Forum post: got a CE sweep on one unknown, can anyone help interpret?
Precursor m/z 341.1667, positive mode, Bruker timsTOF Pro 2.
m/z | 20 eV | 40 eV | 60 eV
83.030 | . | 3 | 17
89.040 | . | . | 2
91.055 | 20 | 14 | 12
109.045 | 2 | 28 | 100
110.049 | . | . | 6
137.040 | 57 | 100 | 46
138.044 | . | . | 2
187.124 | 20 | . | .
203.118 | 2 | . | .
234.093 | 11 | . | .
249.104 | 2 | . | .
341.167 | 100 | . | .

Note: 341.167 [C20H22FN2O2+] is the top peak at low CE, replaced by 109.045 [C7H6F+] once the energy is high.
Question: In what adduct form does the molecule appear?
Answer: [M+H]+
Question: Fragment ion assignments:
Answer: 234.093 C13H13FNO2+, 137.040 C8H6FO+, 109.045 C7H6F+
Question: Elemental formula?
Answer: C20H21FN2O2
Question: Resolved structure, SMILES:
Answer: Cc1ccc(C(=O)N2CCC(C(=O)NCc3ccccc3)C2)cc1F
